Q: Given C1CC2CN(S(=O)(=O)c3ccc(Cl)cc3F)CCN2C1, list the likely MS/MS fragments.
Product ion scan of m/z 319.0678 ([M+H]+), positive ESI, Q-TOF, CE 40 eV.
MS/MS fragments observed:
(81.0577,19)|(82.0653,12)|(84.0812,100)|(96.0815,2)|(125.1077,7)|(126.1155,5)|(319.0685,3)
